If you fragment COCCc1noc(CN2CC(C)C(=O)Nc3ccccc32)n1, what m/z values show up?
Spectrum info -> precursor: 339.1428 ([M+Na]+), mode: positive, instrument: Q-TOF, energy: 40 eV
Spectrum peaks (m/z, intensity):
intense (> 30 %): 133.076 [C8H9N2+] / 213.102 [C13H13N2O+]. moderate (5–30 %): 95.050 / 149.021 / 170.084 [C11H10N2+] / 170.087 / 185.107 / 195.093.
CCS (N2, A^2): 173.2
